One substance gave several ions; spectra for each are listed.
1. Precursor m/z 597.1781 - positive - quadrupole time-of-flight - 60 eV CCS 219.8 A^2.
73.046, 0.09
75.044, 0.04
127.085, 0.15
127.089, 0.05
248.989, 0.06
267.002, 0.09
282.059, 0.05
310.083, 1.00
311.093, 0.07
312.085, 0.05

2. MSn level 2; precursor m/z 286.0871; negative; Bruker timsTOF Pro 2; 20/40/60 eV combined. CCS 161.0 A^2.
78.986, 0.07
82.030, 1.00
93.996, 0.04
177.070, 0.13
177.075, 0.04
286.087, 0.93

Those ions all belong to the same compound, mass 287.0944 from 597.1781 as [2M+Na]+, 287.0944 from 286.0871 as [M-H]-.
{"formula": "C11H17N3O4S", "fragments": "from the [2M+Na]+ precursor, 310.083 C11H17N3NaO4S+", "smiles": "Cc1cc(C(=O)N2CCCC(NS(C)(=O)=O)C2)no1", "name": "N-[1-(5-methyl-1,2-oxazole-3-carbonyl)piperidin-3-yl]methanesulfonamide"}
